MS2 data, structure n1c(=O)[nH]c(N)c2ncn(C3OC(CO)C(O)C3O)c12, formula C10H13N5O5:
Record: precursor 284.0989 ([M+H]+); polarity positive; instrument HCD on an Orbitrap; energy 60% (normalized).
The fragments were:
Dominant (> 30 %): m/z 135.0302	152.0569
Intermediate (5–30 %): m/z 55.0177	57.0334	109.0508
Minor (≤ 5 %): m/z 69.0333	71.0126	85.0283
